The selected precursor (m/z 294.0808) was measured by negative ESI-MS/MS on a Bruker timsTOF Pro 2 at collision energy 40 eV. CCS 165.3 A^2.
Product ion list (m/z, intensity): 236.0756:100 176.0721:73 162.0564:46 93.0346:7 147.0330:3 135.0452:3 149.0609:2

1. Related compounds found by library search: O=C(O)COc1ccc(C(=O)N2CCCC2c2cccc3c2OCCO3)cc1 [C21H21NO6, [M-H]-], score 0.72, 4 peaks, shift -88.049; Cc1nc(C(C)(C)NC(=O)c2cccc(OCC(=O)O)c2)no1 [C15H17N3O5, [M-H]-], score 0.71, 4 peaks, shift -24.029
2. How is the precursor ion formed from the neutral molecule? [M-H]-
3. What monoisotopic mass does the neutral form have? 295.0878
4. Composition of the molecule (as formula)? C14H17NO4S
5. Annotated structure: c1c(OCC(=O)O)cccc1C(=O)N1CCSC(C)C1
6. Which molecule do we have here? 2-[3-(2-methylthiomorpholine-4-carbonyl)phenoxy]acetic acid
